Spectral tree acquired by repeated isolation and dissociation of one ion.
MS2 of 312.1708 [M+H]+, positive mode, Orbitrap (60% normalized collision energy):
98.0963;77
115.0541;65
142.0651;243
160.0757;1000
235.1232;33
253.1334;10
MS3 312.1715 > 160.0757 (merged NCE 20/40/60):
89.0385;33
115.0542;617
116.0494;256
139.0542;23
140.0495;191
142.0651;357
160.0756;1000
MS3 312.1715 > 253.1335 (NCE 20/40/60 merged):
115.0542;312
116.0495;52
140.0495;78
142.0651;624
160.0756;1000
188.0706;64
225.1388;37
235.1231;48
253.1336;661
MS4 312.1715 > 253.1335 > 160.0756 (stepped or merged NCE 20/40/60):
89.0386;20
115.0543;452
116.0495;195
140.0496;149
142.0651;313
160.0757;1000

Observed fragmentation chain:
C18H22N3O2+ -(C2H5NO)-> C16H17N2O+
FORMULA	C18H21N3O2
SMILES	CNC(=O)C1(NC(=O)c2cc(C)c3ccccc3n2)CCCC1
